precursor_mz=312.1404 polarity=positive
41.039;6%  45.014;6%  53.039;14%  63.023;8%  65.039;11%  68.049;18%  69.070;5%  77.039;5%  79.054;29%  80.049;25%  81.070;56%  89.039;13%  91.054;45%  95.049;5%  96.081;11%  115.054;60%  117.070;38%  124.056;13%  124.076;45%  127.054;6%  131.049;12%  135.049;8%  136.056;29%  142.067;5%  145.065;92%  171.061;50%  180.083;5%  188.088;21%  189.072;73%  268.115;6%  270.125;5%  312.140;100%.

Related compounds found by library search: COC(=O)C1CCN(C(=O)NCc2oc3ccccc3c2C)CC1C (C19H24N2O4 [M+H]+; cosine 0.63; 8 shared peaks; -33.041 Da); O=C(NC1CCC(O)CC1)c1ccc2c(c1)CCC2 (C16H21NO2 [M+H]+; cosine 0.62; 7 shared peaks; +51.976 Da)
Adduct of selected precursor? [M+H-H2O]+
What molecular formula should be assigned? C17H20BNO5
Fragment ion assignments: 189.072 C10H10BO3+; 171.061 C10H8BO2+; 145.065 C10H9O+; 124.076 C7H10NO+; 117.070 C9H9+; 115.054 C9H7+; 91.054 C7H7+; 81.070 C6H9+
Report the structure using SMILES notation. N(C(=O)C1CC2CCC1O2)C(Cc1coc2ccccc12)B(O)O
Instrument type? Orbitrap ID-X, MSn scans merged into one pseudo-MS2
Collision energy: stepped or merged NCE 20/40/45/60
